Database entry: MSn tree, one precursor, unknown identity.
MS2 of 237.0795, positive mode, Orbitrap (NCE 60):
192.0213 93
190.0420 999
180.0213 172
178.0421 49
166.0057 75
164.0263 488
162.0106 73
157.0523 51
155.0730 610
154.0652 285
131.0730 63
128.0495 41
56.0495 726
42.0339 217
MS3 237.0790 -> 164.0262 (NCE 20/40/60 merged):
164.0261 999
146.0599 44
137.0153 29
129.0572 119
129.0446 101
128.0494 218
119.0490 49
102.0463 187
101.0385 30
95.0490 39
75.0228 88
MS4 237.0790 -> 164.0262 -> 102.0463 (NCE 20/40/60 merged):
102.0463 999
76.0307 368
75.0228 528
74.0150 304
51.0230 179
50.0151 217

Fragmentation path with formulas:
C12H14ClN2O+ -(C3H7NO)-> C9H7ClN+ -(CHClN)-> C8H6+
Q: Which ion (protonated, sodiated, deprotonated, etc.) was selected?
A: [M+H]+
Q: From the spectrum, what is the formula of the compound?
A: C12H13ClN2O
Q: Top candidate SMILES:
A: O=C1Nc2cc(Cl)ccc2C12CCNCC2
